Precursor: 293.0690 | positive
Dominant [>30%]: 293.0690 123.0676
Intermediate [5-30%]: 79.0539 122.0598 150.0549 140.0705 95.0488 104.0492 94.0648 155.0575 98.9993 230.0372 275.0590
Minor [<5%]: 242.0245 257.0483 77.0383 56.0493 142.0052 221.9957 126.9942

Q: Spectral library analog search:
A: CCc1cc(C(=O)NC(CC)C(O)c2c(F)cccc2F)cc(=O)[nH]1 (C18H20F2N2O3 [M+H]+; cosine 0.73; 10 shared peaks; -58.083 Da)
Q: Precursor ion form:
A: [M+H]+
Q: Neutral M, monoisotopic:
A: 292.0615
Q: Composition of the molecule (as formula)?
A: C14H13ClN2O3
Q: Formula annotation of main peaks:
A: 150.0549 C8H8NO2+; 122.0598 C7H8NO+; 104.0492 C7H6N+; 95.0488 C6H7O+; 94.0648 C6H8N+
Q: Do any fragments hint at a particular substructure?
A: 77.0383 = phenyl
Q: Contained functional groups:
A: amide, phenol, benzene ring, pyridine, aryl chloride
Q: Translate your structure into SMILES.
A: CCc1cc(C(=O)Nc2ccc(Cl)cc2O)cc(=O)[nH]1
Q: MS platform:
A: Orbitrap ID-X
Q: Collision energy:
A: stepped or merged NCE 20/45/60
